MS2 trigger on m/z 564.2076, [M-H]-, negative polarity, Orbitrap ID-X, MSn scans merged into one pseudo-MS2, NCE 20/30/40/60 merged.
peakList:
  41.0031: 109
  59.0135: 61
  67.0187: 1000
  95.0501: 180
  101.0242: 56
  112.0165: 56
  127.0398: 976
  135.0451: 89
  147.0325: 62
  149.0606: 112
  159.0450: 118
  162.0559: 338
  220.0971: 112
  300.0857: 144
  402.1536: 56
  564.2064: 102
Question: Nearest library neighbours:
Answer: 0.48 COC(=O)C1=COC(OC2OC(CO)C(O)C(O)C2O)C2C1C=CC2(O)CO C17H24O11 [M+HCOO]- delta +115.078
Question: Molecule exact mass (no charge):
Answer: 565.2159
Question: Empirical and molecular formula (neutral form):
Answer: C27H35NO12
Question: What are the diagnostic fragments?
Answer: 59.0135 = acetate or sugar cross-ring ion
Question: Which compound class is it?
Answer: Lipids and lipid-like molecules > Prenol lipids > Terpene glycosides
Question: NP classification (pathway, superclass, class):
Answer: Alkaloids / Tyrosine alkaloids / Terpenoid tetrahydroisoquinoline alkaloids
Question: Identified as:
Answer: Ipecoside
Question: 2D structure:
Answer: C=CC1C(OC2OC(CO)C(O)C(O)C2O)OC=C(C(=O)OC)C1CC1c2cc(O)c(O)cc2CCN1C(C)=O
Question: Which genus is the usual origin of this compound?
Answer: Carapichea
